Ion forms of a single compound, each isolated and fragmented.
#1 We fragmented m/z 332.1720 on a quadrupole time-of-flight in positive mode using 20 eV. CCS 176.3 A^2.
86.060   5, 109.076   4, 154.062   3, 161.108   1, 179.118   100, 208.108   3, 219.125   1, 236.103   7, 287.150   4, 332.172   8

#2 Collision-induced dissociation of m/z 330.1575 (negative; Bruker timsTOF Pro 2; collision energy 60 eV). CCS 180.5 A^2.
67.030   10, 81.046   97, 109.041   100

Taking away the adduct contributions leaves 331.1647 from 332.1720 as [M+H]+, 331.1648 from 330.1575 as [M-H]-.
Formula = C16H21N5O3
Fragments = from the [M+H]+ precursor, 287.150 C15H19N4O2+, 236.103 C11H14N3O3+, 179.118 C10H15N2O+, 109.076 C6H9N2+, 86.060 C4H8NO+
Smiles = CCn1cc(C2OCCCC2NC(=O)c2cc(C)nc(O)n2)cn1
